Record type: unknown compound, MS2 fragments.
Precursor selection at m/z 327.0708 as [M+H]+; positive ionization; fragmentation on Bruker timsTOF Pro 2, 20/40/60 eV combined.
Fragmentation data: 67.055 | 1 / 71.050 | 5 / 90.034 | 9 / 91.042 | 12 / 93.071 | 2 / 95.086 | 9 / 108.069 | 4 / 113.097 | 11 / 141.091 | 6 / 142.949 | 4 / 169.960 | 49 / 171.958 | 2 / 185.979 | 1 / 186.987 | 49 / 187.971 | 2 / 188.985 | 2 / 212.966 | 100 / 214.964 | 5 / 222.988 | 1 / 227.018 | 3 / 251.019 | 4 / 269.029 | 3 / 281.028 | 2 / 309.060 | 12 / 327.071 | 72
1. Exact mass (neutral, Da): 326.0630
2. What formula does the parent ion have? C14H20BrN2O2+
3. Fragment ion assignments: 212.966 C7H6BrN2O+; 186.987 C6H8BrN2+; 169.960 C6H5BrN+
4. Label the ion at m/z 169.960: C6H5BrN+
5. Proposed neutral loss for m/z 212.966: C7H14O
6. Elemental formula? C14H19BrN2O2
7. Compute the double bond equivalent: 6
8. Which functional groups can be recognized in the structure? amide; pyridine; aryl bromide
9. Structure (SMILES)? CCC1OCCCC1C(=O)Nc1ncc(Br)cc1C
